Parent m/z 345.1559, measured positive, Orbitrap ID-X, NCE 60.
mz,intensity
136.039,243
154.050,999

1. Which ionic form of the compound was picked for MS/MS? [M+H]+
2. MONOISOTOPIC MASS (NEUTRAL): 344.1485
3. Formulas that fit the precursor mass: C17H20N4O4 (+0.5 ppm), C15H28ClF2O2P (+0.8 ppm), C14H21FN4O5 (-2.8 ppm), C11H29N4O2PS2 (+4.8 ppm); 32 CHNOPSFCl formulas within 5 ppm
4. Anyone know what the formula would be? C17H20N4O4
5. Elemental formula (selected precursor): C17H21N4O4+
6. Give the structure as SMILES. C1CCN(C(=O)c2cccn(C)c2=O)CC1Oc1nccnc1OC
